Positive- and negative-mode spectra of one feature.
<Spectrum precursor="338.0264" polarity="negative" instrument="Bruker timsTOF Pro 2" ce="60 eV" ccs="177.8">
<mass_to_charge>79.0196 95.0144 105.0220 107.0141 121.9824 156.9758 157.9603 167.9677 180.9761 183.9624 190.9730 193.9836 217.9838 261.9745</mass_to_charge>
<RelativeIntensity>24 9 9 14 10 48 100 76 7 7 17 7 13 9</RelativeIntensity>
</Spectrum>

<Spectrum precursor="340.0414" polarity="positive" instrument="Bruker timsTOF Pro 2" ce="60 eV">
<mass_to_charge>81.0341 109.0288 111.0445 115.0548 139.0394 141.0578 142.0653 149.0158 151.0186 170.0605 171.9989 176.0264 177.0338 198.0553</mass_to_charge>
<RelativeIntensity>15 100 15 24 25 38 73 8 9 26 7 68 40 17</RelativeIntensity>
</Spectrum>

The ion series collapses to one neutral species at 339.0337 from 338.0264 as [M-H]-; 339.0341 from 340.0414 as [M+H]+.
So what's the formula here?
C15H14ClNO4S
Which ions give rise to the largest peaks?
from the [M-H]- precursor, 261.9745 C12H5ClNO2S-, 217.9838 C11H5ClNS-, 167.9677 C7H3ClNS-, 107.0141 C6H3O2-, 79.0196 C5H3O-
Structural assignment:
COC(=O)Cc1occc1C(=O)Nc1ccc(SC)c(Cl)c1
